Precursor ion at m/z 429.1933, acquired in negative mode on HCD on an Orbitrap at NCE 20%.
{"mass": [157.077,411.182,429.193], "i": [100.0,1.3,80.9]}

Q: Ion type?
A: [M-H]-
Q: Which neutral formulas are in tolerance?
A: C25H26N4O3 (+0.2 ppm), C19H31ClF4N2O2 (-1.0 ppm), C14H28F6N4O4 (-2.1 ppm), C19H27N8O2P (+2.6 ppm), C13H30N6O10 (-4.1 ppm); 69 CHNOPSFCl formulas within 5 ppm
Q: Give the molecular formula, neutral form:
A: C25H26N4O3
Q: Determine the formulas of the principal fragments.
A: 157.077 C10H9N2-
Q: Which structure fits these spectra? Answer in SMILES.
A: C1(=C(O)c2cnn(-c3ccccc3)c2C)C(=O)C(=O)N(CCN(C)C)C1c1ccccc1
